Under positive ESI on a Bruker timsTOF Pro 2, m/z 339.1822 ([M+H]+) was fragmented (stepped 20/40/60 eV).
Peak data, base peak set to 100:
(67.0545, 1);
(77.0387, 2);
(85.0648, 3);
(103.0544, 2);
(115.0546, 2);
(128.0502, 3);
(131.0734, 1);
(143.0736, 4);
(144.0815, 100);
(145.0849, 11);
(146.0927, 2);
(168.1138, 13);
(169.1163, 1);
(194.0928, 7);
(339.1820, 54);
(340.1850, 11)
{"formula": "C19H22N4O2", "groups": "amide, benzene ring, indole, pyrazole", "smiles": "Cn1cc(CC(=O)Nc2cnn(CC3CCCO3)c2)c2ccccc21"}
